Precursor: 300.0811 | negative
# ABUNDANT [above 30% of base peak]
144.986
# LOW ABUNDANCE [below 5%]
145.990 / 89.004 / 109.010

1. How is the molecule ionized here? [M-H]-
2. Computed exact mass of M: 301.0881
3. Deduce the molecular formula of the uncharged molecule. C14H17ClFNO3
4. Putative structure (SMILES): CC(CO)(NC(=O)COc1ccc(Cl)c(F)c1)C1CC1
5. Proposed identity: 2-(4-chloro-3-fluorophenoxy)-N-(2-cyclopropyl-1-hydroxypropan-2-yl)acetamide
6. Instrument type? Bruker timsTOF Pro 2
7. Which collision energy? 40 eV
8. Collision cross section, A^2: 166.7
